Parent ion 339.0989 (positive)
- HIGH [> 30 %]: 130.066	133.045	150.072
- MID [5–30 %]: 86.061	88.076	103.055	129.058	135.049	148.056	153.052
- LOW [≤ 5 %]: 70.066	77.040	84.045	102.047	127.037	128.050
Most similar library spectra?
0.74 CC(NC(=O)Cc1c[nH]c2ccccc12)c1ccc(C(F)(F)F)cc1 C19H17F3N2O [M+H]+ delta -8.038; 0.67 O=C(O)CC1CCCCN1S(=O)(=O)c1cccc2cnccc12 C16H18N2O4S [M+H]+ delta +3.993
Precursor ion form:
[M+H]+
Possible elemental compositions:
C13H17F3N2O3S (+1.3 ppm), C10H18F4N2O4S (-2.1 ppm), C12H22ClF3O3S (-4.2 ppm), C10H19Cl2F3N4O (+8.3 ppm); 95 CHNOPSFCl formulas within 10 ppm
Best-fit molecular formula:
C13H17F3N2O3S
Main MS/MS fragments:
148.056 C9H7FN+; 133.045 C9H6F+; 103.055 C8H7+; 88.076 C4H10NO+; 86.061 C4H8NO+; 84.045 C4H6NO+
Structure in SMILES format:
O=S(=O)(NCCc1ccccc1C(F)(F)F)N1CCOCC1
MS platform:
Bruker timsTOF Pro 2
Which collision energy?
60 eV
Collision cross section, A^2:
159.4
